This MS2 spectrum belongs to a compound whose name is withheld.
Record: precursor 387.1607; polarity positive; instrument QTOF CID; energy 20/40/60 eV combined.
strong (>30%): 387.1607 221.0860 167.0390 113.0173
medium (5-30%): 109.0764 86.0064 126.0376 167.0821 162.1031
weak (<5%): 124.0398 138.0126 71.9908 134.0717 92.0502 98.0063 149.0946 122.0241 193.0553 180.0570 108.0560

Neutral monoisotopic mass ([M+H]+): 387.1607 - 1.0073 = 386.1534 Da
Filtering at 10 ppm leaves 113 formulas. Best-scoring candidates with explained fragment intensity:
C15H23FN6O3S -0.6 ppm, 100%
C16H27N4O3PS -1.9 ppm, 99%
C17H27ClN4O2S -2.3 ppm, 99%
C18H22N6O2S +2.4 ppm, 100%
Tie-break: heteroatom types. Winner C18H22N6O2S (+2.4 ppm, RDBE 11); runner-up C15H23FN6O3S needs more element kinds.
Given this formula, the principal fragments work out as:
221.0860 C10H13N4S+, loss of C8H10N2O2
167.0821 C8H11N2O2+, loss of C10H12N4S
167.0390 C6H7N4S+, loss of C12H16N2O2
109.0764 C6H9N2+, loss of C12H14N4O2S
Fragment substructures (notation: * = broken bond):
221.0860 *C1CCN(c2nn3cc(C)nc3s2)CC1
167.0821 *Oc1ccc(C(=O)N(C)C)cn1
Note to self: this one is Cc1cn2nc(N3CCC(Oc4ccc(C(=O)N(C)C)cn4)CC3)sc2n1, C18H22N6O2S.
